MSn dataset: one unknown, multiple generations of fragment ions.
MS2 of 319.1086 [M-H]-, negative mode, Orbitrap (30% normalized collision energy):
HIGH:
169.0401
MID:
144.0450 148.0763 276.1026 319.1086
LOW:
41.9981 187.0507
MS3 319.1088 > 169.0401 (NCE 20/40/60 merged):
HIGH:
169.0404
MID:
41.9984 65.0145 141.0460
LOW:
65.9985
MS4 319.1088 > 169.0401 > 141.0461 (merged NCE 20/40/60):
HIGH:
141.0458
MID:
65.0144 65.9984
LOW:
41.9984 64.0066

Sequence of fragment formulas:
C19H15N2O3- -(C9H10O2)-> C10H5N2O- -(CO)-> C9H5N2-
1. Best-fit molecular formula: C19H16N2O3
2. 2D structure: CC1Oc2ccccc2C1NC(=O)c1c[nH]c(=O)c2ccccc12
